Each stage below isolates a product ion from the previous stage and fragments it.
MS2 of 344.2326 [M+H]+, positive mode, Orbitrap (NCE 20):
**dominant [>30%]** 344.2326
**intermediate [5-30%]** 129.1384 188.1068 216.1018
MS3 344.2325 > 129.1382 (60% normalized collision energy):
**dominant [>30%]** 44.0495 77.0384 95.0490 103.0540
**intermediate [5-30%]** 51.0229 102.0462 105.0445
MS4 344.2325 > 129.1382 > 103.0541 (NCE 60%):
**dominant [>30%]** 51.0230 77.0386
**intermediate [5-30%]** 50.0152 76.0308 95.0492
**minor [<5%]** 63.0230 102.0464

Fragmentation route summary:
C20H30N3O2+ -(C13H13NO2)-> C7H17N2+
{"formula": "C20H29N3O2", "class": "Organic acids and derivatives > Carboxylic acids and derivatives > Amino acids, peptides, and analogues", "smiles": "CCCN1CCN(C(=O)CN2C(=O)C(C)(C)c3cc(C)ccc32)CC1", "name": "3,3,5-TRIMETHYL-1-[2-OXO-2-(4-PROPYLPIPERAZIN-1-YL)ETHYL]-2,3-DIHYDRO-1H-INDOL-2-ONE"}
